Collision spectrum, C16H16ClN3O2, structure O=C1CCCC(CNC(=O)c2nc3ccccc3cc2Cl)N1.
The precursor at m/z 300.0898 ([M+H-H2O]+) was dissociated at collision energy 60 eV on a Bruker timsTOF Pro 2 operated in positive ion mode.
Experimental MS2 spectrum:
# m/z	rel_int
67.055	0.54
77.039	0.38
79.056	0.32
82.065	0.50
84.082	0.44
94.065	0.36
140.051	0.39
162.011	1.00
189.020	0.49
189.035	0.29
